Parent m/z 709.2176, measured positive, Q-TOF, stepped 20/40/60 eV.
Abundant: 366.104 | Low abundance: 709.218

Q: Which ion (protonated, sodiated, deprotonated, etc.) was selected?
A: [2M+Na]+
Q: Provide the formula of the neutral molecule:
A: C15H16F3N3O3
